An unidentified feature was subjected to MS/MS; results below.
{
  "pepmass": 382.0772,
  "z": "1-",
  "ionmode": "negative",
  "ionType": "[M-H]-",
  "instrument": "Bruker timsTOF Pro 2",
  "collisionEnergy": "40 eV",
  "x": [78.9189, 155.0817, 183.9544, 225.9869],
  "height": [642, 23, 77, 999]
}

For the [M-H]- case the neutral comes to 382.0772 + 1.0073 = 383.0845 Da.
The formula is C16H22BrN3O3 (+0.1 ppm, RDBE 7).
Formulas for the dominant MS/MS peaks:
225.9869 C9H9BrNO-, loss of C7H12N2O2
78.9189 Br-, loss of C16H21N3O3; bromide
These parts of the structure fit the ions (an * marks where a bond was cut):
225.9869 *N1CCOc2cc(Br)ccc2C1
Confirmed: C(=O)(NC(C(=O)NC)C(C)C)N1CCOc2cc(Br)ccc2C1 (C16H22BrN3O3).
